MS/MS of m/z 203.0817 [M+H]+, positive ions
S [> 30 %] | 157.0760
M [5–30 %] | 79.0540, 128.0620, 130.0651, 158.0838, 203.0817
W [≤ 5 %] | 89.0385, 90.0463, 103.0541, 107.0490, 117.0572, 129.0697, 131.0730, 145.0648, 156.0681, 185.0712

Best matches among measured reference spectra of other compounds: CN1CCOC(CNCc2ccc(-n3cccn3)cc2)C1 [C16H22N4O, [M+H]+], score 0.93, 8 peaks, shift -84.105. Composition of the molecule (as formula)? C11H10N2O2. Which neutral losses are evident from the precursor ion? CH2O2 (formic acid (or H2O + CO)) to 157.0760. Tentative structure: C(C(=O)O)c1ccc(-n2cccn2)cc1. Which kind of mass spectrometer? Orbitrap ID-X. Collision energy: 45% (normalized).
